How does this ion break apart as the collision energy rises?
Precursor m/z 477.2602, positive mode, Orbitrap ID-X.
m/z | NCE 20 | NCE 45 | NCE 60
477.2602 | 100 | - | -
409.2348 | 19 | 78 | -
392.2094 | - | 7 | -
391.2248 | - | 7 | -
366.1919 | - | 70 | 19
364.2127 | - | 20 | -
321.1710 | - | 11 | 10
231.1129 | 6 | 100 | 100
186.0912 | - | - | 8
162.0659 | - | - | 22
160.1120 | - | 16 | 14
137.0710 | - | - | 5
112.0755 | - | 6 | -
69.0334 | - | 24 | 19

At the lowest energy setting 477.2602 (C26H33N6O3+) is the base peak; at the highest, 231.1129 (C13H15N2O2+) is.
{"adduct": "[M+H]+", "fragments": "409.2348 C22H29N6O2+, 366.1919 C20H24N5O2+, 364.2127 C21H26N5O+, 321.1710 C19H21N4O+, 231.1129 C13H15N2O2+, 162.0659 C8H8N3O+, 160.1120 C11H14N+, 69.0334 C4H5O+", "formula": "C26H32N6O3", "smiles": "c1cc(NC(=O)c2ccc(N3CCCC(C(N)=O)C3)cc2)cnc1N1CCN(C(=O)C2CC2)CC1"}
